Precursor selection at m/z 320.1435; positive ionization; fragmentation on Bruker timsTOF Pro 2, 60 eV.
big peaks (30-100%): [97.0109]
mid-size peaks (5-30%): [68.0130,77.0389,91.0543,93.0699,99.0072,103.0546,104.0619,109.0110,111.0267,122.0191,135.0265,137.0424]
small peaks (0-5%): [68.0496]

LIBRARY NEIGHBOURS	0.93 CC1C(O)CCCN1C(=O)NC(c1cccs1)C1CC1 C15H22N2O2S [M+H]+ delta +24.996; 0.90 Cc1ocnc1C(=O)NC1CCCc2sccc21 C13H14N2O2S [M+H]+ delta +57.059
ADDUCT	[M+H]+
NEUTRAL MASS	319.1354
FORMULA	C16H21N3O2S
FRAGMENTS	137.0424 C8H9S+, 135.0265 C8H7S+, 122.0191 C7H6S+, 111.0267 C6H7S+, 109.0110 C6H5S+, 97.0109 C5H5S+, 68.0130 C3H2NO+
SMILES	c1ccsc1C1CCCN1CC(=O)Nc1cc(C(C)C)no1
